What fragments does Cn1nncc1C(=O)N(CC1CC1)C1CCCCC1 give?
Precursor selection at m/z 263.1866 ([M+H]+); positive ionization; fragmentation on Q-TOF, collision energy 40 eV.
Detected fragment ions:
strong (>30%): 84.056
medium (5-30%): 83.086 181.109 127.063 97.064 263.188 139.063 209.141
CCS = 165.9
